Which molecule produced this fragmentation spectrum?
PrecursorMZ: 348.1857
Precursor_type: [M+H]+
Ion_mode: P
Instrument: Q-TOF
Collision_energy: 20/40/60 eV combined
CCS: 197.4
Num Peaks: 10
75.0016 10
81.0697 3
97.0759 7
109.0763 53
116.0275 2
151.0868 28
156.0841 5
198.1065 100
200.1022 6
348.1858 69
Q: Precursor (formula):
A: C17H26N5OS+
Q: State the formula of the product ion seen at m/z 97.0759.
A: C5H9N2+
Q: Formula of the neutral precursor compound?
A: C17H25N5OS
Q: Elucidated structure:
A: Cc1c(CCC(=O)Nc2nnc(CC3CCCCC3)s2)cnn1C
